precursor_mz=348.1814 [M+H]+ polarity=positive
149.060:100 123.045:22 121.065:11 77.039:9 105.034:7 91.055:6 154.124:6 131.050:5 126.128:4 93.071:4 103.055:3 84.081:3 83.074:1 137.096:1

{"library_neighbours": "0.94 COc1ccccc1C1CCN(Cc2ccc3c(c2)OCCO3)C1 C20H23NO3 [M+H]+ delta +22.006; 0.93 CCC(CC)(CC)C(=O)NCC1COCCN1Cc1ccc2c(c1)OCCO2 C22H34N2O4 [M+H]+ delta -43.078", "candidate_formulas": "C16H26FNO6 (-0.8 ppm), C15H21F4N5 (+2.3 ppm), C19H25NO5 (+2.5 ppm), C19H26ClN3O (-6.7 ppm); 39 CHNOPSFCl formulas within 10 ppm", "formula": "C19H25NO5", "fragments": "149.060 C9H9O2+; 123.045 C7H7O2+; 121.065 C8H9O+", "smiles": "CC(C)(C(=O)O)C1CCCN(C(=O)Cc2ccc3c(c2)OCCO3)C1", "name": "2-{1-[2-(2,3-dihydro-1,4-benzodioxin-6-yl)acetyl]piperidin-3-yl}-2-methylpropanoic acid", "instrument": "Bruker timsTOF Pro 2", "collision_energy": "60 eV", "ccs": "183.5"}
